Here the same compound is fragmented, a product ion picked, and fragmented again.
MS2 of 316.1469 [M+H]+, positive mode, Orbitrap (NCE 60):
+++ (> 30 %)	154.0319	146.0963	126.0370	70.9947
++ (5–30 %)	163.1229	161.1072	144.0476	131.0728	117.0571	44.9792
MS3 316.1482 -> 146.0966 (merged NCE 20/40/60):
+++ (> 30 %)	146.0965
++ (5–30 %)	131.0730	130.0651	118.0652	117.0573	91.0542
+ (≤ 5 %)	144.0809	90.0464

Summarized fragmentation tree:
C17H22N3OS+ -(C7H10N2OS)-> C10H12N+
formula: C17H21N3OS
smiles: CCc1nc(CC(=O)N2CCC(c3ccccn3)CC2)cs1
